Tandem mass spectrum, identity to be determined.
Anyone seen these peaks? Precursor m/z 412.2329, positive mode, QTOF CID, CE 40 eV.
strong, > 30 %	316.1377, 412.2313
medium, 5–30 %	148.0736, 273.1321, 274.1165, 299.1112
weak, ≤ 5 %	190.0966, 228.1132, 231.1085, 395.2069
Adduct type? [M+Na]+
Name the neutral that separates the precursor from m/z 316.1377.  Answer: C7H12
Chemical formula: C20H31N5O3
What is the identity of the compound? (1-{3-[(3-cycloheptyl-1,2,4-oxadiazol-5-yl)methyl]piperidine-1-carbonyl}cyclopropyl)urea
Top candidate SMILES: NC(=O)NC1(C(=O)N2CCCC(Cc3nc(C4CCCCCC4)no3)C2)CC1
